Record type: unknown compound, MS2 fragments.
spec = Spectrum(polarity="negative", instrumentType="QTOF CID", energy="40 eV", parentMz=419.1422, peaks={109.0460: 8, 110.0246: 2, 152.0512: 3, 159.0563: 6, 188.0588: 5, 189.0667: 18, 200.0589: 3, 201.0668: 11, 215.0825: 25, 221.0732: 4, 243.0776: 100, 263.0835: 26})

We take [M+HCOO]-, so the intact neutral weighs 419.1422 - 44.9982 = 374.1440 Da.
10 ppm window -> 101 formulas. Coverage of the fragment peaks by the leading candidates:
C18H22F4N2S 0.0 ppm, 100%
C20H20F2N2O3 -0.5 ppm, 100%
C16H19FN8S +0.7 ppm, 100%
C23H19FN2O2 +2.5 ppm, 100%
Both C20H20F2N2O3 and C18H22F4N2S annotate the same product ions, yet the formula is C20H20F2N2O3 (-0.5 ppm, RDBE 11).
Main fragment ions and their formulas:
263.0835 C13H12FN2O3-, loss of C8H9FO2
243.0776 C13H11N2O3-, loss of C8H10F2O2
215.0825 C12H11N2O2-, loss of C9H10F2O3
201.0668 C11H9N2O2-, loss of C10H12F2O3
189.0667 C10H9N2O2-, loss of C11H12F2O3
159.0563 C9H7N2O-, loss of C12H14F2O4
109.0460 C7H6F-, loss of C14H15FN2O5
Assigned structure CC(=O)Nc1ccc(F)c(C(=O)N2CCC(O)(Cc3ccc(F)cc3)C2)c1; molecular formula C20H20F2N2O3.
